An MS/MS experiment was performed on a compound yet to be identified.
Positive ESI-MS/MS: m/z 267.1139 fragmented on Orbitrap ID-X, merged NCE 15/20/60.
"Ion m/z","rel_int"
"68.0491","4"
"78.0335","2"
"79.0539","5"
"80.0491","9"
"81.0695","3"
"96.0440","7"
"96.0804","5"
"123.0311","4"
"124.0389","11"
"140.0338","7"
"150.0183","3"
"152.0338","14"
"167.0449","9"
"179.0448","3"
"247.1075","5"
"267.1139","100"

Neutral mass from [M+H]+: 267.1139 - 1.0073 = 266.1066 Da.
Within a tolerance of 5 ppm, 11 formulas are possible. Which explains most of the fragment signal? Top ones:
C13H15FN2O3 -0.2 ppm, 100%
C11H17F3N2S +0.6 ppm, 75%
C16H14N2O2 +4.1 ppm, 56%
The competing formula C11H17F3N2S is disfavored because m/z 124.0389, explained by C13H15FN2O3 as C6H6NO2+, is not a subformula ion of it.
Fragments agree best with C13H15FN2O3, which has 7 rings plus double bonds and a -0.2 ppm error.
Product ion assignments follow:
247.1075 C13H15N2O3+, loss of hydrogen fluoride (FH)
167.0449 C7H7N2O3+, loss of C6H9F
152.0338 C7H6NO3+, loss of C6H10FN
124.0389 C6H6NO2+, loss of C7H10FNO
96.0804 C6H10N+, loss of C7H6FNO3
96.0440 C5H6NO+, loss of C8H10FNO2
80.0491 C5H6N+, loss of C8H10FNO3
The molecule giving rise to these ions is O=C(O)c1cncc(C(=O)NC2CCCCC2F)c1 (C13H15FN2O3).
